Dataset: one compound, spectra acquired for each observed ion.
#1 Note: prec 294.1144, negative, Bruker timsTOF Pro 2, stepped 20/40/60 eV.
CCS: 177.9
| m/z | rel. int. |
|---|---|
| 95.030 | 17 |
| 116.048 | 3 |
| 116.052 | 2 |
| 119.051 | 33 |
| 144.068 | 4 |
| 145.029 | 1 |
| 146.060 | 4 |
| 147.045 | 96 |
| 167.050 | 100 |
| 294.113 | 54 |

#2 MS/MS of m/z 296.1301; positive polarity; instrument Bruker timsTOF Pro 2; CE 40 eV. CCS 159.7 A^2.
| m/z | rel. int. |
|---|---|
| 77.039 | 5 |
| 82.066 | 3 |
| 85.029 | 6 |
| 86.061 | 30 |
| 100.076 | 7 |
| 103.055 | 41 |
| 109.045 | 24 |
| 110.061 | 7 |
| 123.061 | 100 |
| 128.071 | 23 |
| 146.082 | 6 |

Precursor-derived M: 295.1217 from 294.1144 as [M-H]-, 295.1228 from 296.1301 as [M+H]+.
{"formula": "C15H18FNO4", "fragments": "from the [M-H]- precursor, 146.060 C9H8NO-, 144.068 C6H10NO3-, 95.030 C6H4F-", "smiles": "N1(C(=O)CCc2ccccc2F)CCOC(CC(=O)O)C1"}
